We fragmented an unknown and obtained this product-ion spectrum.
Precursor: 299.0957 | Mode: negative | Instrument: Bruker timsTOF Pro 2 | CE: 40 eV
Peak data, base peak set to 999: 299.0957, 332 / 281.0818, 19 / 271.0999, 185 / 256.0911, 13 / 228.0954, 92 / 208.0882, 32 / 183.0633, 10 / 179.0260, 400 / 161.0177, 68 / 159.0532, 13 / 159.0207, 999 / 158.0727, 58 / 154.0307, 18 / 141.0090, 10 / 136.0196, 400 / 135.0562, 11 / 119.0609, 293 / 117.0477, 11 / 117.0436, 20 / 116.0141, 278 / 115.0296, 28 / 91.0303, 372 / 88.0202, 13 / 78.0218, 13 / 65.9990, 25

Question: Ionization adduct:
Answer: [M-H]-
Question: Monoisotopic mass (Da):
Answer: 300.1023
Question: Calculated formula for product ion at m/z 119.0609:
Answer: C7H7N2-
Question: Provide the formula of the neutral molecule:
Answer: C15H13FN4O2
Question: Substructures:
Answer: amide, benzene ring, pyrimidine, aryl fluoride
Question: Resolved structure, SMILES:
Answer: NC(=O)c1ccc(NC(=O)c2ccnc(C3CC3)n2)cc1F
